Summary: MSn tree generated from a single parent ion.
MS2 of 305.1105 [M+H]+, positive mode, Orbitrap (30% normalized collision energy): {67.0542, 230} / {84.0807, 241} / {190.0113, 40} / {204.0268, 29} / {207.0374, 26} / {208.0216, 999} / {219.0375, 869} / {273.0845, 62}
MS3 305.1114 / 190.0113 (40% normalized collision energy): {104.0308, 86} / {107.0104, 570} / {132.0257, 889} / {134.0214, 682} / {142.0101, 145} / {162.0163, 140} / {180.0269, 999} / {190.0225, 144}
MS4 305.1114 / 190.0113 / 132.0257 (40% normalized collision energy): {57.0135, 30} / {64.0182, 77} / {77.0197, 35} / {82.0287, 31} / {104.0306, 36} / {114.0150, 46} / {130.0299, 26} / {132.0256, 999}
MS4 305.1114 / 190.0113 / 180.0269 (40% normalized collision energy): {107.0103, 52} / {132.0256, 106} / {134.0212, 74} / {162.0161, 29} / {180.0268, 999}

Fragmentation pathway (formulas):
C13H16F3N2O3+, minus C6H13NO gives C7H3F3NO2+
{"formula": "C13H15F3N2O3", "smiles": "COC1CCN(C(=O)c2cc(C(F)(F)F)c[nH]c2=O)CC1"}
